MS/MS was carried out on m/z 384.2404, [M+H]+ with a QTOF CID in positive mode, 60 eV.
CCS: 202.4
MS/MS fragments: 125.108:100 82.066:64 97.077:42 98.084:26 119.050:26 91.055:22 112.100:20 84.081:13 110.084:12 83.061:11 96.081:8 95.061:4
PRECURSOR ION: C21H30N5O2+
FORMULA: C21H29N5O2
GROUPS: amide, tertiary amine, benzene ring, piperazine, pyrrolidine
SMILES: C1CN(C(C)C(=O)N2CCCC2)CCN1Cc1noc(-c2ccccc2C)n1
